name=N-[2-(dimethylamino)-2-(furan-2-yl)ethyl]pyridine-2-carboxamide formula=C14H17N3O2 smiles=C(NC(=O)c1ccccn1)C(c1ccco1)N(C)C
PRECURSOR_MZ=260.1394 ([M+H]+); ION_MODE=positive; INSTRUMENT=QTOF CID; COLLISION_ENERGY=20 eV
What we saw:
mz,intensity
215.082,100
198.067,8
197.071,29
187.087,4
106.029,8
81.033,4
78.034,3
Ion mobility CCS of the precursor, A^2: 156.3
